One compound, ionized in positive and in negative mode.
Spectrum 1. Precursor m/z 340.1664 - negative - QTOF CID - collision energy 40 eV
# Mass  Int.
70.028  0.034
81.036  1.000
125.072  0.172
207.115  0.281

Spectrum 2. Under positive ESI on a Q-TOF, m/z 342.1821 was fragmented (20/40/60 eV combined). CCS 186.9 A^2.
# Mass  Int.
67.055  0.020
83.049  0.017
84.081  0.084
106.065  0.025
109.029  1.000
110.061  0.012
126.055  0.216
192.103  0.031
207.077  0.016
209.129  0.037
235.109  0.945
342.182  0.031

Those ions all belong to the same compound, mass 341.1737 from 340.1664 as [M-H]-, 341.1748 from 342.1821 as [M+H]+.
{"formula": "C19H23N3O3", "fragments": "from the [M+H]+ precursor, 235.109 C12H15N2O3+; 209.129 C11H17N2O2+; 126.055 C6H8NO2+; 109.029 C6H5O2+; 84.081 C5H10N+", "name": "4-(5-methylfuran-2-amido)-N-(4-methylphenyl)piperidine-1-carboxamide", "smiles": "Cc1ccc(NC(=O)N2CCC(NC(=O)c3ccc(C)o3)CC2)cc1"}
